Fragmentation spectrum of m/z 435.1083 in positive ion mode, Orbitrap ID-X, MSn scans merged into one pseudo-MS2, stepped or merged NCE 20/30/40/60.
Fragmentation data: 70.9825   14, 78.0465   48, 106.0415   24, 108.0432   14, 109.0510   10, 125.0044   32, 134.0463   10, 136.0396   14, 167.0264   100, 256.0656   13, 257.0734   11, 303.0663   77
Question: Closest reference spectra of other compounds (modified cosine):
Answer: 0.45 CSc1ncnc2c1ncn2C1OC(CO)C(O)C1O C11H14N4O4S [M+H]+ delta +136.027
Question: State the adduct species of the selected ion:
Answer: [M+H]+
Question: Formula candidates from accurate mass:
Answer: C17H18N6O6S (+0.4 ppm), C21H19FO9 (-0.7 ppm), C16H16FN8O4P (-1.4 ppm), C13H24Cl2F4N2O5 (+2.7 ppm), C16H29Cl2FN2O2S2 (-4.9 ppm); 148 CHNOPSFCl formulas within 5 ppm
Question: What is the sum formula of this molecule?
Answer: C17H18N6O6S
Question: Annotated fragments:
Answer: 303.0663 C12H11N6O2S+; 106.0415 C7H6O+; 78.0465 C6H6+
Question: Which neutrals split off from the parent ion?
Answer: C5H8O4 (an anhydropentose) to 303.0663
Question: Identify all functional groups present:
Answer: alcohol, nitro, thioether, benzene ring, imidazole, pyrimidine
Question: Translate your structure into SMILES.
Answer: Nc1nc(SCc2ccc([N+](=O)[O-])cc2)c2ncn(C3OC(CO)C(O)C3O)c2n1
Question: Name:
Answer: NBTGR
